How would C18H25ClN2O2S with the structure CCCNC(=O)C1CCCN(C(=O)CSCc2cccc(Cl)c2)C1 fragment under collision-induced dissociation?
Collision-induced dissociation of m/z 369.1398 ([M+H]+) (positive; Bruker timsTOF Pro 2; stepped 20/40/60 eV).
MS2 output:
+++ (above 30% of base peak): 84.081 [C5H10N+] 112.077 [C6H10NO+] 125.016 153.140 [C9H17N2+] 171.150 [C9H19N2O+] 369.141 [C18H26ClN2O2S+]
++ (5-30%): 89.039 [C7H5+] 111.093 [C6H11N2+] 142.123 [C8H16NO+] 152.072 [C8H10NO2+] 310.067 [C15H17ClNO2S+]
+ (below 5%): 94.066 [C6H8N+] 99.000 351.129 [C18H24ClN2OS+]
